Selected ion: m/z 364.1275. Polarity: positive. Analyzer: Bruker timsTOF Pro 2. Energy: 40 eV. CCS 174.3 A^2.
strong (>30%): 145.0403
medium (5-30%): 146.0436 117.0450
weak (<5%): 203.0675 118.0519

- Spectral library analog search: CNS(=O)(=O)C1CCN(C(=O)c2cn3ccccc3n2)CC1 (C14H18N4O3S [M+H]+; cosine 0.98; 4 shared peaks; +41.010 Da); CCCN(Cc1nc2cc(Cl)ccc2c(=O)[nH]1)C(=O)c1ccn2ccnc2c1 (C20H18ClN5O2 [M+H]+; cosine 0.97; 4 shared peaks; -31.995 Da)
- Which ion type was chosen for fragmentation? [M+H]+
- Top-ranked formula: C18H16F3N3O2
- Can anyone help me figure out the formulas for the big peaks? 117.0450 C7H5N2+
- Anyone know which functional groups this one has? amide; benzene ring; imidazole; trifluoromethyl
- Can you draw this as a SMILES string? N(Cc1ccc(COCC(F)(F)F)cc1)C(=O)c1ccc2[nH]cnc2c1
- Can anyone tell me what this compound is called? N-({4-[(2,2,2-trifluoroethoxy)methyl]phenyl}methyl)-1H-1,3-benzodiazole-5-carboxamide
